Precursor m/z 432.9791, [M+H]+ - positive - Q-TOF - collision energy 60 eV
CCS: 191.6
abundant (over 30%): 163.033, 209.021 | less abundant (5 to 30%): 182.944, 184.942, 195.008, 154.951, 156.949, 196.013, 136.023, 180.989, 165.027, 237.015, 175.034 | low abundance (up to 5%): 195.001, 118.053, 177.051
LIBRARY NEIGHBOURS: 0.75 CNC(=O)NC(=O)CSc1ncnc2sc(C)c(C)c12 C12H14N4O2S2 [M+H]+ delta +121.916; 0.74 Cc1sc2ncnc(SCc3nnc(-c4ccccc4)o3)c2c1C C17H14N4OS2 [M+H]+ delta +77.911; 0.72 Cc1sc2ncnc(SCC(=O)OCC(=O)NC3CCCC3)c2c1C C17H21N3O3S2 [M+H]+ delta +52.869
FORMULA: C17H13BrN4OS2
GROUPS: thioether, benzene ring, thiophene, pyrimidine, aryl bromide
SMILES: S(Cc1nnc(-c2ccccc2Br)o1)c1ncnc2sc(C)c(C)c12
